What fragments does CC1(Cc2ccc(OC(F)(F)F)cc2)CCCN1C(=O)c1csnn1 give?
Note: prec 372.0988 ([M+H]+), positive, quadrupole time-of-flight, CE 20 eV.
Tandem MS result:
<peaks>
    Mz 130.0074 Int 23 [C3H4N3OS+]
    Mz 142.0074 Int 57 [C4H4N3OS+]
    Mz 175.0369 Int 80 [C8H6F3O+]
    Mz 201.0527 Int 17 [C10H8F3O+]
    Mz 243.0994 Int 46 [C13H14F3O+]
    Mz 258.1087 Int 14
    Mz 344.0930 Int 13
    Mz 372.0993 Int 100 [C16H17F3N3O2S+]
</peaks>
Ion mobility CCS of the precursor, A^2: 176.4
